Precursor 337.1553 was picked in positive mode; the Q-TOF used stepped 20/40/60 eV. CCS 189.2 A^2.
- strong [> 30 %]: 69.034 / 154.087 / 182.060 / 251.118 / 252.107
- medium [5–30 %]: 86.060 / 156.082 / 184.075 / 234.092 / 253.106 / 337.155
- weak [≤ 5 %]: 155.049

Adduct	[M+H]+
Formula	C20H20N2O3
Smiles	O=C(CCCNC(=O)C1CC1)Nc1ccc2c(c1)oc1ccccc12
Name	4-(cyclopropylformamido)-N-{8-oxatricyclo[7.4.0.0,2,7]trideca-1(9),2(7),3,5,10,12-hexaen-5-yl}butanamide
